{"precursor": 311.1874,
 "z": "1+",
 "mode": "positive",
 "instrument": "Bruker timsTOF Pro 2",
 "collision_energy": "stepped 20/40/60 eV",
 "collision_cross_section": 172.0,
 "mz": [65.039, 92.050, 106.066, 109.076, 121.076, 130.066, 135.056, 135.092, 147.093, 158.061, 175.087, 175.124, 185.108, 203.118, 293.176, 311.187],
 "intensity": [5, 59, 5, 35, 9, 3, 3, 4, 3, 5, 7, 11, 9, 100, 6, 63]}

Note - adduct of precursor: [M+H]+
Assigned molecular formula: C18H22N4O
Proposed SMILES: Cc1cccc(NC(=O)C2CCCN(Cc3ccccn3)C2)n1
